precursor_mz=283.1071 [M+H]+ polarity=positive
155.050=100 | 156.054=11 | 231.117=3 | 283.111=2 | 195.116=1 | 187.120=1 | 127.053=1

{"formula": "C16H14N2O3", "smiles": "O=C1CCC(NC(=O)c2ccc3ccccc3c2)C(=O)N1", "instrument": "Bruker timsTOF Pro 2", "collision_energy": "20 eV", "ccs": "164.3"}
